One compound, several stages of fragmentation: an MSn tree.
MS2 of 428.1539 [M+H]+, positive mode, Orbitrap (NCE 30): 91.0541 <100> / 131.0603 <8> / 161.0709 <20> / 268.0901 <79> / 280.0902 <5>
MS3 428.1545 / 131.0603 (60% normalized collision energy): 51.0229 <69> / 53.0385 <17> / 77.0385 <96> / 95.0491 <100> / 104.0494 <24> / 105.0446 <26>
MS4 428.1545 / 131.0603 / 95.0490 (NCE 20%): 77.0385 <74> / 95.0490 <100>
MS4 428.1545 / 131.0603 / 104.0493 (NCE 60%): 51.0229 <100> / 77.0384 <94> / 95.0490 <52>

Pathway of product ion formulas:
C24H22N5OS+, minus C16H15N3OS gives C8H7N2+, minus CHN gives C7H6N+
Elemental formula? C24H21N5OS. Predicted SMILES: Cc1[nH]c(=O)c(C#N)c(C)c1CSc1nnc(-c2ccccc2)n1Cc1ccccc1.
